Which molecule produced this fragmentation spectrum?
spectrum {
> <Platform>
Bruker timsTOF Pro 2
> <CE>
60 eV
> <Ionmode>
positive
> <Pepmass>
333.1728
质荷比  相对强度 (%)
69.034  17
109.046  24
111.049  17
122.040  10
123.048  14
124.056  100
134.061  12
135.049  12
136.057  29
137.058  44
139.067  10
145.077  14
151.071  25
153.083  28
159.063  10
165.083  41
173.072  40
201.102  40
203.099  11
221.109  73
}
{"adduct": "[M+H]+", "formula": "C17H21FN4O2", "groups": "lactam; aniline nitrogen; benzene ring; aryl fluoride", "smiles": "CC(C)c1noc(C(C)Nc2ccc(F)c(N3CCCC3=O)c2)n1", "name": "1-[2-fluoro-5-({1-[3-(propan-2-yl)-1,2,4-oxadiazol-5-yl]ethyl}amino)phenyl]pyrrolidin-2-one"}
